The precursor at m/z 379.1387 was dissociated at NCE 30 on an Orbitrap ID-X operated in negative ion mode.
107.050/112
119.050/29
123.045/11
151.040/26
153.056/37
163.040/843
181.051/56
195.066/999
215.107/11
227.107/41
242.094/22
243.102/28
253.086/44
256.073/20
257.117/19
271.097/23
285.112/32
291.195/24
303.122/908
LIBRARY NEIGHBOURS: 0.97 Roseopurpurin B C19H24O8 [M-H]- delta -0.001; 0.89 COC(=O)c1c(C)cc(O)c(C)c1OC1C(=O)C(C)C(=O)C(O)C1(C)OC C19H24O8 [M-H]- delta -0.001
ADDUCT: [M-H]-
FORMULA: C19H24O8
FRAGMENTS: 303.122 C17H19O5-, 195.066 C10H11O4-, 181.051 C9H9O4-, 163.040 C9H7O3-, 107.050 C7H7O-
CLASS: Benzene and substituted derivatives / Benzoic acids and derivatives
SMILES: COC(=O)c1c(C)cc(OC2=C(C)C(=O)C(O)C(C)(OC)C2O)c(C)c1O
